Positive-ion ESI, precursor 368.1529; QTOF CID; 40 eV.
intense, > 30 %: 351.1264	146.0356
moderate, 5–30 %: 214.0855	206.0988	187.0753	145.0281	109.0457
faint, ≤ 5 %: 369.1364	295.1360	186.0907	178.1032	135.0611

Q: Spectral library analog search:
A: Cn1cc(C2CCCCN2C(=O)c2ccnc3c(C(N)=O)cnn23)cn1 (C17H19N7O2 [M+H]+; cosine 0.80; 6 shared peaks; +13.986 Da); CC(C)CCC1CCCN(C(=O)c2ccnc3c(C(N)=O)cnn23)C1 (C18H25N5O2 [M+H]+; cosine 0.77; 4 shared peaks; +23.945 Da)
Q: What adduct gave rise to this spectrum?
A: [M+H]+
Q: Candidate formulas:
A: C11H20ClF2N9O (+2.4 ppm), C19H18FN5O2 (+3.2 ppm), C15H24ClF2N3O3 (-4.9 ppm), C9H24F2N5O6P (+6.5 ppm), C14H26F5NS2 (+8.0 ppm); 76 CHNOPSFCl formulas within 10 ppm
Q: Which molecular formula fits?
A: C19H18FN5O2
Q: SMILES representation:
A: NC(=O)c1cnn2c(C(=O)N3CCCC3Cc3ccc(F)cc3)ccnc12
